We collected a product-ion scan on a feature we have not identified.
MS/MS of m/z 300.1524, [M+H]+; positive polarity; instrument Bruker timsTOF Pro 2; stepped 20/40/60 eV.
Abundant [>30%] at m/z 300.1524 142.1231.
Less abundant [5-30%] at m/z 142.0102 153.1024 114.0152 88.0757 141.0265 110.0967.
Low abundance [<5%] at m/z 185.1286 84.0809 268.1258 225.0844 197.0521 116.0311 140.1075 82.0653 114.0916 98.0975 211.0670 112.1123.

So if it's [M+H]+, the molecule itself is 300.1524 - 1.0073 = 299.1451 Da.
At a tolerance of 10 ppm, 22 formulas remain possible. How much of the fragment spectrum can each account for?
C9H17N9O3 -1.0 ppm, 69%
C14H19F2N3O2 +2.0 ppm, 97%
C17H18FN3O +5.8 ppm, 69%
C10H26N3O3PS +6.3 ppm, 64%
C9H22FN5O3S +8.0 ppm, 77%
best_formula=C14H19F2N3O2 ppm_error=+2.0 rdbe=6
Key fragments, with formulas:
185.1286 C9H17N2O2+, loss of C5H3F2N
153.1024 C8H13N2O+, loss of C6H7F2NO
142.1231 C8H16NO+, loss of C6H4F2N2O
142.0102 C6H2F2NO+, loss of C8H18N2O
141.0265 C6H3F2N2+, loss of C8H17NO2
114.0152 C5H2F2N+, loss of C9H18N2O2
110.0967 C7H12N+, loss of C7H8F2N2O2
88.0757 C4H10NO+, loss of C10H10F2N2O
84.0809 C5H10N+, loss of C9H10F2N2O2; tetrahydropyridinium (piperidine type)
Product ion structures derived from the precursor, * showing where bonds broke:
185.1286 *C(=O)NC1CCN(CCOC)CC1
153.1024 *CCN1CCC(NC(*)=O)CC1
142.1231 *C1CCN(CCOC)CC1
142.0102 *C(=O)c1ncc(F)cc1F
Best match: C(COC)N1CCC(NC(=O)c2ncc(F)cc2F)CC1 [C14H19F2N3O2]
